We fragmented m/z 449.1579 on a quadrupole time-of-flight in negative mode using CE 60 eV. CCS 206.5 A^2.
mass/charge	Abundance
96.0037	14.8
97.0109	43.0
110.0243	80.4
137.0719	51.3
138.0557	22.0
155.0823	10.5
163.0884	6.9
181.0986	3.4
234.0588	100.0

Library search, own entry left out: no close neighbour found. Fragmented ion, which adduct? [M+HCOO]-. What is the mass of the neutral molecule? 404.1592. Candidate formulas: C21H28N2O2S2 (+1.2 ppm), C14H26ClN8O2P (-2.0 ppm), C16H26F2N6S2 (-7.8 ppm), C22H18F2N6 (+8.9 ppm); 146 CHNOPSFCl formulas within 10 ppm. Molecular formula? C21H28N2O2S2. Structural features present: amide; thiophene. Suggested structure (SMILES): CC(Cc1cccs1)NC(=O)C1CCCC1C(=O)NC(C)Cc1cccs1.
